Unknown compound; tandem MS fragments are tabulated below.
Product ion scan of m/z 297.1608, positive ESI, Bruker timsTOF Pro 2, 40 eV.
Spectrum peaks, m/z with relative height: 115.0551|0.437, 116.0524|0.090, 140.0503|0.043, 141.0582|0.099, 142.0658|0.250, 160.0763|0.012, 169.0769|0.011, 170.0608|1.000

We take [M+H]+, so the intact neutral weighs 297.1608 - 1.0073 = 296.1535 Da.
We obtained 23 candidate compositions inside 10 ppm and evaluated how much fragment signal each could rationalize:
C9H22FN6O2P +3.2 ppm, 95%
C18H20N2O2 +3.5 ppm, 95%
C8H18F2N8O2 +4.9 ppm, 95%
C10H24N4O4S +5.7 ppm, 57%
C13H21ClN6 +6.4 ppm, 75%
Equal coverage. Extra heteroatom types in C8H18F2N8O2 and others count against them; C18H20N2O2 stands (+3.5 ppm, RDBE 10).
Major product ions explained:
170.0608 C11H8NO+, loss of C7H13NO
142.0658 C10H8N+, loss of C8H13NO2
141.0582 C10H7N+, loss of C8H14NO2
140.0503 C10H6N+, loss of C8H15NO2
115.0551 C9H7+, loss of C9H14N2O2
Substructure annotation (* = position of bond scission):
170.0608 *C(=O)c1ccc(C2(C#N)CC2)cc1
142.0658 *c1ccc(C2(C#N)CC2)cc1
141.0582 *c1ccc(C2(C#N)CC2)cc1
140.0503 *c1ccc(C2(C#N)CC2)cc1
Best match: N#CC1(c2ccc(C(=O)N3CC(C4CCOC4)C3)cc2)CC1 [C18H20N2O2]
